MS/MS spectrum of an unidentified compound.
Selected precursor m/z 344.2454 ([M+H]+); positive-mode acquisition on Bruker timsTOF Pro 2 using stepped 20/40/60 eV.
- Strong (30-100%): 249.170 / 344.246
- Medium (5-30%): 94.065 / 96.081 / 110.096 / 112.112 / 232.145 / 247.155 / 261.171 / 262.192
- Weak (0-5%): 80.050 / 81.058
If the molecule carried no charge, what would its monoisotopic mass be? 343.2372. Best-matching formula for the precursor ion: C19H30N5O+. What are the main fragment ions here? 261.171 C14H21N4O+, 249.170 C13H21N4O+, 247.155 C13H19N4O+, 232.145 C13H18N3O+, 112.112 C7H14N+, 110.096 C7H12N+, 96.081 C6H10N+, 94.065 C6H8N+. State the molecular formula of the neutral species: C19H29N5O. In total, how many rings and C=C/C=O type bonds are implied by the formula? 8. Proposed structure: C1NCC2CC12CN1CCC(c2nccc(N3CCOCC3)n2)CC1.
